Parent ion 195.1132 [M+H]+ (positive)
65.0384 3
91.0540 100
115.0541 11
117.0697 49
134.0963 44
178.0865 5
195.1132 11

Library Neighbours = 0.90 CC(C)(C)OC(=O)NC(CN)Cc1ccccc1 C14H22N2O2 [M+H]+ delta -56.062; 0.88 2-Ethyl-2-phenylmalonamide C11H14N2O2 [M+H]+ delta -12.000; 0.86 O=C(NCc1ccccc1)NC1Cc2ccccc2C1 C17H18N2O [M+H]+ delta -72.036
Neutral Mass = 194.1055
Candidate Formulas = C10H14N2O2 (+2.0 ppm), C7H15FN2O3 (-3.8 ppm)
Formula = C10H14N2O2
Neutral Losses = H3N (ammonia) to 178.0865
Groups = primary amine; carbamate; benzene ring
Smiles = NC(=O)OCC(N)Cc1ccccc1
Name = Solriamfetol
Instrument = Orbitrap ID-X
Collision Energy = NCE 15/20/60 merged
